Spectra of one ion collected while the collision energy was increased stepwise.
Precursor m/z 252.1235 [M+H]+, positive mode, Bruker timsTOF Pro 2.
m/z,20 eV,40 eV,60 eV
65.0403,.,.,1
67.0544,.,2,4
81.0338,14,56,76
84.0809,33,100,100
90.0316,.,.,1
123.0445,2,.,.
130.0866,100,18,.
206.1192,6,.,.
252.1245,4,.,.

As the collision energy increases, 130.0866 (C6H12NO2+) gives way to 84.0809 (C5H10N+) as the dominant ion.
{"formula": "C13H17NO4", "smiles": "O=C(O)C1CCCCN1C(=O)CCc1ccco1"}
